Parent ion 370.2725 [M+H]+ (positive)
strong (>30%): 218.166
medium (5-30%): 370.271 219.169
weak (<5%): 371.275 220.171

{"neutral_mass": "369.2641", "formula": "C20H31N7", "groups": "tertiary amine; pyridine; piperazine", "smiles": "CC(c1cccnc1)N1CCN(C(C)c2nnnn2C2CCCCC2)CC1", "name": "1-[1-(1-cyclohexyl-1H-1,2,3,4-tetrazol-5-yl)ethyl]-4-[1-(pyridin-3-yl)ethyl]piperazine", "instrument": "Bruker timsTOF Pro 2", "collision_energy": "20 eV", "ccs": "192.4"}
